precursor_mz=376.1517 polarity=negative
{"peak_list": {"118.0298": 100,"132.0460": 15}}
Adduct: [M+HCOO]-
Formula: C17H21N3O4
Precursor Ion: C18H22N3O6-
Groups: amide, methoxy, nitrile, benzene ring, pyrrolidine
Smiles: CNC(=O)C1(COC)CCCN1C(=O)COc1ccccc1C#N
Name: 1-[2-(2-cyanophenoxy)acetyl]-2-(methoxymethyl)-N-methylpyrrolidine-2-carboxamide
Instrument: Bruker timsTOF Pro 2
Collision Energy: 40 eV
Ccs: 186.3
